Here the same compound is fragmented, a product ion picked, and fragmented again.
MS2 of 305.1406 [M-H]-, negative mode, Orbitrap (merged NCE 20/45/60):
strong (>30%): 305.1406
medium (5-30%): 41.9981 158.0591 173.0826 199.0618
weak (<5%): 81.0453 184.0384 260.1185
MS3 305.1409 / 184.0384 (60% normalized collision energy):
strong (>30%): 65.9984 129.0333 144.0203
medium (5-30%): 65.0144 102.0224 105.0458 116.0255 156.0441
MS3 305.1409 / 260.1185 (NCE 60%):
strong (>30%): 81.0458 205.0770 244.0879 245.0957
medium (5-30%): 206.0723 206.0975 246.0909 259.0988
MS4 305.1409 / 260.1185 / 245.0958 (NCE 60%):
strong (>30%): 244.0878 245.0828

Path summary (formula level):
C18H17N4O-, minus C9H13 gives C9H4N4O-
C18H17N4O-, minus CH3NO gives C17H14N3-, minus CH3 gives C16H11N3-
{"formula": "C18H18N4O", "smiles": "c1cn(-c2ccc(NC(=O)c3cc(C)ccc3C)cn2)c(C)n1"}
